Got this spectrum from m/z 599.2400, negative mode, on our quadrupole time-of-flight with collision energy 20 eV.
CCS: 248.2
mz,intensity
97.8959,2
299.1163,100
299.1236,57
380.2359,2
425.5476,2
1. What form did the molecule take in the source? [2M-H]-
2. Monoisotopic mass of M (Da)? 300.1222
3. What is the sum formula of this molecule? C15H16N4O3
